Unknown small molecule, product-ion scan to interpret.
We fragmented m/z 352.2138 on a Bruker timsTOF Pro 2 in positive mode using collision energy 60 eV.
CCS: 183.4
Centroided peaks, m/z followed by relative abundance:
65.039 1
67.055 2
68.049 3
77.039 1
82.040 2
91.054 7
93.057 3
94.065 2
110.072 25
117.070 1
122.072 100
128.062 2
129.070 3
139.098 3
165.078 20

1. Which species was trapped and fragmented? [M+H]+
2. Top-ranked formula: C20H25N5O
3. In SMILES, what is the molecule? O=C(NCc1nnc2n1CCC2)N1CC2CCCCC21c1ccccc1
